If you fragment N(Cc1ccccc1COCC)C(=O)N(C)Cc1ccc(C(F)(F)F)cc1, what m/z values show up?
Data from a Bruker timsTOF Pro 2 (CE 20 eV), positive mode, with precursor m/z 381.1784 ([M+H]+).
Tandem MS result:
m/z | intensità [%]
381.1795 | 4
335.1369 | 100
278.1161 | 4
216.0637 | 6
192.1030 | 2
190.0844 | 3
159.0420 | 67
146.0610 | 3
105.0707 | 3
CCS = 184.8
